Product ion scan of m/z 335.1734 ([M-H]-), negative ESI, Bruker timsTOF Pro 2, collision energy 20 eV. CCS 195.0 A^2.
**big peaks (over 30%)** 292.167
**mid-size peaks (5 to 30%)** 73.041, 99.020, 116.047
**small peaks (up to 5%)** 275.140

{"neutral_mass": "336.1798", "fragments": "292.167 C15H22N3O3-, 116.047 C3H6N3O2-, 99.020 C3H3N2O2-, 73.041 C2H5N2O-", "formula": "C16H24N4O4", "rdbe": "7", "smiles": "CC(C)(C)OCc1cccc(CNC(=O)NC(C(N)=O)C(N)=O)c1"}
